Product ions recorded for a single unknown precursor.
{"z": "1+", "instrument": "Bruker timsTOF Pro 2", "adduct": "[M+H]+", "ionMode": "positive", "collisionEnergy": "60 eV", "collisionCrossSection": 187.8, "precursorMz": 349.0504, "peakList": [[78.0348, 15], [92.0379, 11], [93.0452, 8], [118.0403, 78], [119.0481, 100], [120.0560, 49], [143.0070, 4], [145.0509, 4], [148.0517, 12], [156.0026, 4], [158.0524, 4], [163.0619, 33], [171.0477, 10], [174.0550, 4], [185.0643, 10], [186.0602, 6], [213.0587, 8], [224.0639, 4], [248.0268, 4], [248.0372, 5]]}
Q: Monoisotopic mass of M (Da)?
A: 348.0425
Q: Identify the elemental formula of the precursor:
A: C15H11ClFN4O3+
Q: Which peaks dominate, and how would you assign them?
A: 163.0619 C7H7N4O+, 120.0560 C6H6N3+, 118.0403 C6H4N3+
Q: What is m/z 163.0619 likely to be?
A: C7H7N4O+
Q: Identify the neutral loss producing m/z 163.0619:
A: C8H4ClFO2
Q: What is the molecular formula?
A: C15H10ClFN4O3
Q: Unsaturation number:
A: 12
Q: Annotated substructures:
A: carboxylic acid, amide, benzene ring, pyridine, aryl fluoride, aryl chloride
Q: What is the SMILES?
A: O=C(NC(C(=O)O)c1ccc(Cl)c(F)c1)c1ccc2nncn2c1
Q: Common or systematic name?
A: 2-(4-chloro-3-fluorophenyl)-2-({[1,2,4]triazolo[4,3-a]pyridin-6-yl}formamido)acetic acid
